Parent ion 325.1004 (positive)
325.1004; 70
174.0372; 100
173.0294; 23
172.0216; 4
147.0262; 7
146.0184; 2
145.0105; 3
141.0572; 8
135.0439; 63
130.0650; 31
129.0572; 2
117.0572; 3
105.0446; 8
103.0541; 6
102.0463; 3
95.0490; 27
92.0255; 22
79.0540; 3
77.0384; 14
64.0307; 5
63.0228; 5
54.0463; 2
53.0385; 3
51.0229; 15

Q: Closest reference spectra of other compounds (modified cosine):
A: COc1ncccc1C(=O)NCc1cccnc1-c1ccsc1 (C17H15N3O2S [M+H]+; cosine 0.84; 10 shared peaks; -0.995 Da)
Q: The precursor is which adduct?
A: [M+H]+
Q: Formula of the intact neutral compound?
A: C18H16N2O2S
Q: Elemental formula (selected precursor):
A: C18H17N2O2S+
Q: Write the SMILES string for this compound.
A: c1cnc(-c2cccs2)c(CNC(=O)c2ccccc2OC)c1
Q: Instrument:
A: Orbitrap ID-X, MSn scans merged into one pseudo-MS2
Q: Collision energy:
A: stepped or merged NCE 20/40/45/60
